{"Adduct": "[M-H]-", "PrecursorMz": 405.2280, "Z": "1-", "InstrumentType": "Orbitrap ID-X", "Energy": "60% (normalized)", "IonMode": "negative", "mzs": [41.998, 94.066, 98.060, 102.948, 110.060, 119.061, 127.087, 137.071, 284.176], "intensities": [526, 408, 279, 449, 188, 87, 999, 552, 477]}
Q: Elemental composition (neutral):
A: C24H30N4O2
Q: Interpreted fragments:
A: 137.071 C7H9N2O-, 127.087 C6H11N2O-, 41.998 CNO-
Q: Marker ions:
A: 41.998 = cyanate
Q: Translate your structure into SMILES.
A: Cc1ccc2[nH]cc(CCNC(=O)C3CCCN(C(=O)c4[nH]c(C)cc4C)C3)c2c1
Q: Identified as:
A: 1-(3,5-DIMETHYL-1H-PYRROLE-2-CARBONYL)-N-[2-(5-METHYL-1H-INDOL-3-YL)ETHYL]PIPERIDINE-3-CARBOXAMIDE
